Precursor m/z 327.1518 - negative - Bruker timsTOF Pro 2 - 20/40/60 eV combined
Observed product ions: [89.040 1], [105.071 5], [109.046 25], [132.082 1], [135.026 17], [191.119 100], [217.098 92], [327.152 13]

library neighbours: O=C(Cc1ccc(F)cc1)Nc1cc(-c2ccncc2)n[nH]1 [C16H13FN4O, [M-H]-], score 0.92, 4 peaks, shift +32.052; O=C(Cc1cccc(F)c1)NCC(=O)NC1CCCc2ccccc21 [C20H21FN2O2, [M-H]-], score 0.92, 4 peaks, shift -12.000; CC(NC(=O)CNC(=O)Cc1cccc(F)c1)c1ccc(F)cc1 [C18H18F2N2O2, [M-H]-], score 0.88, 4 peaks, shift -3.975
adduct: [M-H]-
neutral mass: 328.1587
formula: C19H21FN2O2
fragments: 217.098 C12H13N2O2-, 191.119 C11H15N2O-, 109.046 C7H6F-
groups: amide; benzene ring; aryl fluoride
smiles: CCc1ccc(CNC(=O)CNC(=O)Cc2cccc(F)c2)cc1
name: N-[(4-ethylphenyl)methyl]-2-[2-(3-fluorophenyl)acetamido]acetamide
